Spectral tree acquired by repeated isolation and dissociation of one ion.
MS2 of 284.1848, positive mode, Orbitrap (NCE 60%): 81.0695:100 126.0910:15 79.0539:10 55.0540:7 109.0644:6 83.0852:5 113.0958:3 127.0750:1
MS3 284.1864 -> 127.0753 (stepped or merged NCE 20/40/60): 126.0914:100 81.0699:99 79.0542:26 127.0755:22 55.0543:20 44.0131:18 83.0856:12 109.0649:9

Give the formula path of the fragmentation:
C15H26NO4+ -(C8H15NO2)-> C7H11O2+
Q: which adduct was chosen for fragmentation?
[M+H]+
Write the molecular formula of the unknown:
C15H25NO4
Report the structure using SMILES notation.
COC1(C(=O)NC2CCC(C(=O)O)CC2)CCCCC1
